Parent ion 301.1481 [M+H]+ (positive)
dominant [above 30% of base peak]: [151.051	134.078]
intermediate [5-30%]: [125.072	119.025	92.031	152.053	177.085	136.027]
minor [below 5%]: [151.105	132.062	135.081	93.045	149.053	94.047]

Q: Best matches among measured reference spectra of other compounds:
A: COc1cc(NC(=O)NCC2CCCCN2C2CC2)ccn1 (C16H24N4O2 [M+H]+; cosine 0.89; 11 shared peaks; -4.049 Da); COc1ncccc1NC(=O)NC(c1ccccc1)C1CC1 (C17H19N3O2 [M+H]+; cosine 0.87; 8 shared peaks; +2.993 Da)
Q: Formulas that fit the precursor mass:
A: C17H26Cl2 (-1.1 ppm), C13H18F2N4O2 (+3.5 ppm), C15H24O4S (+4.3 ppm), C11H26FN2O2PS (-9.5 ppm); 30 CHNOPSFCl formulas within 10 ppm
Q: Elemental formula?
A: C13H18F2N4O2
Q: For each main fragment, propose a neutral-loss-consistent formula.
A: 177.085 C7H11F2N2O+, 151.105 C6H13F2N2+, 151.051 C7H7N2O2+, 136.027 C6H4N2O2+, 134.078 C6H10F2N+, 132.062 C6H8F2N+, 119.025 C6H3N2O+, 92.031 C3H4F2N+
Q: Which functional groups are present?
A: methoxy; tertiary amine; urea; pyridine; pyrrolidine
Q: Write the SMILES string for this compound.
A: COc1cc(NC(=O)NC2CCN(CC(F)F)C2)ccn1
Q: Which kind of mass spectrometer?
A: Bruker timsTOF Pro 2
Q: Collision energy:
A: 40 eV
Q: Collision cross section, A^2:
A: 171.9
